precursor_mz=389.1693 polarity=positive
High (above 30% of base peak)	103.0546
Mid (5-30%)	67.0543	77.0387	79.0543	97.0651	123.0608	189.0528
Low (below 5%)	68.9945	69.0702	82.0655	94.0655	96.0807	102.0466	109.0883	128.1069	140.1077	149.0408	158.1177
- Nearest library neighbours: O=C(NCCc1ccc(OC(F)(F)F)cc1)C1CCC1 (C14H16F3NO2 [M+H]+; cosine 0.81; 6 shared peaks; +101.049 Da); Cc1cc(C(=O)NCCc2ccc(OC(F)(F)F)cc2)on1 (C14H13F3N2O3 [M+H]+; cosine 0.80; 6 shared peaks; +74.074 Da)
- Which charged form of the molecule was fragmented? [M+H]+
- Monoisotopic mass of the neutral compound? 388.1610
- State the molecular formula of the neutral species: C18H23F3N2O4
- Which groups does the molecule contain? urea; benzene ring; morpholine; trifluoromethyl
- Proposed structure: CC(NC(=O)N1CCOC2(CCOCC2)C1)c1ccc(OC(F)(F)F)cc1
- Instrument: Bruker timsTOF Pro 2
- Which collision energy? 60 eV
- CCS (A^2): 191.6
